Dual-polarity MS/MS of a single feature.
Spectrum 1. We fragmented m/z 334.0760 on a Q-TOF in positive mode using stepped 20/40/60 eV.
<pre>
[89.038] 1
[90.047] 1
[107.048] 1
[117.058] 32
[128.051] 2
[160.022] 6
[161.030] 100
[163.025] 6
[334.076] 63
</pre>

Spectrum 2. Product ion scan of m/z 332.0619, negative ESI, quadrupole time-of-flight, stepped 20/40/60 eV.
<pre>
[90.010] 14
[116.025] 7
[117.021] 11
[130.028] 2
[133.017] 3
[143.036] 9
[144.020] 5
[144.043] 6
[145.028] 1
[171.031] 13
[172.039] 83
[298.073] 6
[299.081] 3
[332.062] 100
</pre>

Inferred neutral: 333.0687 from 334.0760 as [M+H]+; 333.0692 from 332.0619 as [M-H]-
Formula: C17H11N5OS
Major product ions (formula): from the [M-H]- precursor, 172.039 C8H4N4O-; 171.031 C8H3N4O-; 144.020 C7H2N3O-; 143.036 C7H3N4-; 116.025 C6H2N3-
Canonical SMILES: N#Cc1cnn2c(O)cc(CSc3ccnc4ccccc34)nc12
